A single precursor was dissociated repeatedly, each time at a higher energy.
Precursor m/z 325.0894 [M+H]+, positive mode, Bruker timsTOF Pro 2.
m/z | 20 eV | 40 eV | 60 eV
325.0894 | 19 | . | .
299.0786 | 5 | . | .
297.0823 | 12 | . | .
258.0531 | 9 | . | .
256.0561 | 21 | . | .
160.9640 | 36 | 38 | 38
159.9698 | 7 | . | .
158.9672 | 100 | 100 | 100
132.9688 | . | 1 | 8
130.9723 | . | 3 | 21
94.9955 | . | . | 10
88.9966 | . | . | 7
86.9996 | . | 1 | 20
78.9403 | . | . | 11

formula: C14H17ClN4OS
smiles: Cc1csc(C(=O)N2CCC(Cn3ccnn3)CC2)c1Cl
name: 1-(3-chloro-4-methylthiophene-2-carbonyl)-4-[(1H-1,2,3-triazol-1-yl)methyl]piperidine
